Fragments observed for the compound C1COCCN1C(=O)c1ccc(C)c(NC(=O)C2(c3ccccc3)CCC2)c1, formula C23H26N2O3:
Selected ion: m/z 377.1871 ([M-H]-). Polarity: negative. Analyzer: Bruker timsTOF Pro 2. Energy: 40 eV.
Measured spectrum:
large [>30%] | 245.0930 [C13H13N2O3-], 349.1562 [C21H21N2O3-]
medium [5-30%] | 103.0549 [C8H7-], 117.0344 [C8H5O-], 306.1503 [C20H20NO2-], 377.1874 [C23H25N2O3-]
small [<5%] | 131.0864 [C10H11-], 132.0472 [C8H6NO-], 176.0359, 219.1151 [C12H15N2O2-], 247.1073 [C13H15N2O3-], 331.1448 [C21H19N2O2-]
